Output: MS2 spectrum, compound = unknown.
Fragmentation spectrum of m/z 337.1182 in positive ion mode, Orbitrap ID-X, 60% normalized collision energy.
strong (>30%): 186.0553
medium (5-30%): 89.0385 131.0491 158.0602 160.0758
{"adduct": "[M+H]+", "formula": "C19H16N2O4", "groups": "amide; benzene ring; pyridine", "smiles": "Cn1cc(C(=O)Nc2ccc3c(c2)OCCO3)c2ccccc2c1=O", "name": "CeMMEC1"}
